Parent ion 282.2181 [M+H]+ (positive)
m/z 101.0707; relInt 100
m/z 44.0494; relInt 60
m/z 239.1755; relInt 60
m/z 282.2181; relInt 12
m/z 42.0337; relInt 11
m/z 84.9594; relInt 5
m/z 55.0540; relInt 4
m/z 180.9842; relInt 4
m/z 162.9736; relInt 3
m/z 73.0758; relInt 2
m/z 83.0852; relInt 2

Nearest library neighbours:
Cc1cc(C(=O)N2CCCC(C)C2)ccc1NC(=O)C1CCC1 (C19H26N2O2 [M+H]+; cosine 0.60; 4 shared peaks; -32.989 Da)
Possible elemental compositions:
C8H27N9S (-0.7 ppm), C15H27N3O2 (+1.8 ppm), C12H28FN3O3 (-2.3 ppm); 4 CHNOPSFCl formulas within 5 ppm
What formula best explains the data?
C15H27N3O2
Functional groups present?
lactam, urea
Compound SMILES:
CCCC1CCCCC1CNC(=O)N1CC(=O)N(C)C1
Instrument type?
Orbitrap ID-X
CE:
merged NCE 15/20/60
